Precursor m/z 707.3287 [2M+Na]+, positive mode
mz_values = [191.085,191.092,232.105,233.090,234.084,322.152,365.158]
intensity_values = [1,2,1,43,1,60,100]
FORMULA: C18H22N4O3
GROUPS: lactam; benzene ring
SMILES: Cc1ccc(-c2noc(NC3CCN(C4CCOCC4)C3=O)n2)cc1
NAME: 3-{[3-(4-methylphenyl)-1,2,4-oxadiazol-5-yl]amino}-1-(oxan-4-yl)pyrrolidin-2-one
INSTRUMENT: Bruker timsTOF Pro 2
COLLISION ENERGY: 60 eV
CCS: 256.5
